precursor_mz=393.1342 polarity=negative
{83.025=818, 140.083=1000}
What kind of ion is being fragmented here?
[M+HCOO]-
Determine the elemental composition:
C17H21ClN4O2
Formula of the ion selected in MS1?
C18H22ClN4O4-
Fragment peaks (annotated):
140.083 C6H10N3O-, 83.025 C3H3N2O-
Candidate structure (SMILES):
O=C(NC1CC(c2ccc(Cl)cc2)C1)N1CCN2C(=O)NCC2C1
Instrument:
Bruker timsTOF Pro 2
Which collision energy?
60 eV
Collision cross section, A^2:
198.0
